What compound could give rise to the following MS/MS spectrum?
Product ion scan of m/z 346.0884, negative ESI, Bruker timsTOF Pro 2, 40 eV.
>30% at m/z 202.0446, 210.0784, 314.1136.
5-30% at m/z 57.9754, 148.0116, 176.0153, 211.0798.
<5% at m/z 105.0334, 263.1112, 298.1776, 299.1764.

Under [M-H]-, neutral M equals 346.0884 + 1.0073 = 347.0957 Da.
How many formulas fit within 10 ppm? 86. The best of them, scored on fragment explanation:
C14H22NO5PS +0.1 ppm, 98%
C17H13N7S +1.0 ppm, 96%
C9H14F5N7S +1.5 ppm, 98%
Candidate C17H13N7S preferred (+1.0 ppm, RDBE 15); candidates such as C9H14F5N7S achieve the same coverage only with more heteroatom kinds.
Top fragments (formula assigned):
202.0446 C10H8N3S-, loss of C7H4N4
176.0153 C7H4N4S-, loss of C10H8N3
Structural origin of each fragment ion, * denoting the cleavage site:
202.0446 *Sc1cc(C)nc(-c2ccncc2)n1
176.0153 *Sc1nnc(-c2ccncc2)[nH]1
On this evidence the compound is 4-methyl-2-(pyridin-4-yl)-6-{[5-(pyridin-4-yl)-4H-1,2,4-triazol-3-yl]sulfanyl}pyrimidine (C17H13N7S), SMILES Cc1cc(Sc2nnc(-c3ccncc3)[nH]2)nc(-c2ccncc2)n1.
